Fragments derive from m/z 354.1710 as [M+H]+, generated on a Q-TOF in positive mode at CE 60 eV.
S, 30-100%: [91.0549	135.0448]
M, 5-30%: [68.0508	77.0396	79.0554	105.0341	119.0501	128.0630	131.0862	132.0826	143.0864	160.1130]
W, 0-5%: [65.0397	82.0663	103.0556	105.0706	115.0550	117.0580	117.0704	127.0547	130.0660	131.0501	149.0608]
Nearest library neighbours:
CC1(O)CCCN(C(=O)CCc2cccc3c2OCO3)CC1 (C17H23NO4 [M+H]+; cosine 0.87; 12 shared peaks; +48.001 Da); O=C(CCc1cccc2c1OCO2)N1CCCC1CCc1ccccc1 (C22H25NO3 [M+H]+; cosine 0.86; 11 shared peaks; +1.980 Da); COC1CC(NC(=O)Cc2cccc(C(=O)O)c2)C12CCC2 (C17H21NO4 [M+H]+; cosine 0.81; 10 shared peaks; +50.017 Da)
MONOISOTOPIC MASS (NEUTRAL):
353.1627
Write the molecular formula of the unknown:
C21H23NO4
Anyone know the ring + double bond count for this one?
11
Does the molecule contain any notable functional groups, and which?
amide; alcohol; benzene ring; pyrrolidine
Give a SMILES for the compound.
O=C(CCc1cccc2c1OCO2)N1CCC(CO)(c2ccccc2)C1
